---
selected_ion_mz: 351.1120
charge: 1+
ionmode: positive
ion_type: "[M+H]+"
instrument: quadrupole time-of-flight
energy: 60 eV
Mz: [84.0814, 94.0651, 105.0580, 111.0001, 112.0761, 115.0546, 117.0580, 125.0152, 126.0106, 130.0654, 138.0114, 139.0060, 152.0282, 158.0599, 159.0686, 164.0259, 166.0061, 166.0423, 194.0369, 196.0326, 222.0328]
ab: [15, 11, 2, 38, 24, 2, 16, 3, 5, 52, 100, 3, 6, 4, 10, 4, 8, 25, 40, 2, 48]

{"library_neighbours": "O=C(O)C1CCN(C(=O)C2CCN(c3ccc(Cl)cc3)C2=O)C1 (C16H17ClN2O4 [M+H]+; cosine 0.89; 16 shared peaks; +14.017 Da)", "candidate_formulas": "C10H25Cl2N4O3P (+1.7 ppm), C17H19ClN2O4 (+4.0 ppm), C12H25ClF2N2OS2 (-5.0 ppm), C11H20F2O10 (+6.5 ppm), C11H19F4N2O4P (+8.2 ppm); 103 CHNOPSFCl formulas within 10 ppm", "formula": "C17H19ClN2O4", "fragments": "194.0369 C10H9ClNO+, 166.0423 C9H9ClN+, 138.0114 C7H5ClN+, 130.0654 C9H8N+, 111.0001 C6H4Cl+", "smiles": "O=C(O)C1CCN(C(=O)C2CCN(c3ccc(Cl)cc3)C2=O)CC1", "name": "1-[1-(4-chlorophenyl)-2-oxopyrrolidine-3-carbonyl]piperidine-4-carboxylic acid"}
